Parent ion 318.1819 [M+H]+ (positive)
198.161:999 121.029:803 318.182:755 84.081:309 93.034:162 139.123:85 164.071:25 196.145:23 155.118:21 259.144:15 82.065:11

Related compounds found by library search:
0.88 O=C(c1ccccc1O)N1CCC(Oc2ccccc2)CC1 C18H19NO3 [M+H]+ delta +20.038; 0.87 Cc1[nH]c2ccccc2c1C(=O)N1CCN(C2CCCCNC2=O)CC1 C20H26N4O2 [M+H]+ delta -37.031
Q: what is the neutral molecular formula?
C17H23N3O3
Q: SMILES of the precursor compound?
CN1CCCC(N2CCN(C(=O)c3ccc(O)cc3)CC2)C1=O
Name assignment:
3-[4-(4-hydroxybenzoyl)piperazin-1-yl]-1-methylpiperidin-2-one
Instrument:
Bruker timsTOF Pro 2
Collision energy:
20/40/60 eV combined
Collision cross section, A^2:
180.1
